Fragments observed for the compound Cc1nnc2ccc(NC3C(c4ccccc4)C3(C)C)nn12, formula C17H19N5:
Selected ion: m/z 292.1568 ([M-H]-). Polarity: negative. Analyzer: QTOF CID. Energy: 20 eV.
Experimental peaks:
# m/z	relative abundance
106.041	6
108.057	6
116.050	2
133.052	100
148.063	8
265.146	8
277.133	16
292.158	76
Collision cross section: 174.0
